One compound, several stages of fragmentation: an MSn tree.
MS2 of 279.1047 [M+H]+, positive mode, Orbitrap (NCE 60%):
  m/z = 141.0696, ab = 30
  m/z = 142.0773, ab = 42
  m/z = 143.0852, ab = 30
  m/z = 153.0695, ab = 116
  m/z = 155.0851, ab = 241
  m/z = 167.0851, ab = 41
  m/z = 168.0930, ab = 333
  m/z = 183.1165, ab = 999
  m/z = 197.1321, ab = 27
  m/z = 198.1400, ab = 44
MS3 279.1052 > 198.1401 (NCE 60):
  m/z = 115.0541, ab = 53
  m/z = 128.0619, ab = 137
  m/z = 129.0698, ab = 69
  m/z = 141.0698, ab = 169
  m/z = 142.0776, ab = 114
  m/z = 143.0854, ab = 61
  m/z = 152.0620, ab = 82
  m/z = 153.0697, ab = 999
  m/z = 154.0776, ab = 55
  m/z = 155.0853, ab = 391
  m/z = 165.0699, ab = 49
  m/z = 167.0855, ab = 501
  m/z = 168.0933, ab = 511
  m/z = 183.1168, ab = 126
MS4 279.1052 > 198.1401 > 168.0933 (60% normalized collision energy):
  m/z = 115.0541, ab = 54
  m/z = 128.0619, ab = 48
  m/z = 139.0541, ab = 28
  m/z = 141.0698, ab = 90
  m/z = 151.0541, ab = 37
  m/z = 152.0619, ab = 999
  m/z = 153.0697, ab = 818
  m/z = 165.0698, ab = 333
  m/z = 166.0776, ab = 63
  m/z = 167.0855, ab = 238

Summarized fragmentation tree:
C15H19O3S+ -(HO3S)-> C15H18+ -(C2H6)-> C13H12+
1. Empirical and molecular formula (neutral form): C15H18O3S
2. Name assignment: Gualenic acid
3. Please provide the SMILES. Cc1cc(S(=O)(=O)O)c2c(C)ccc(C(C)C)cc1-2
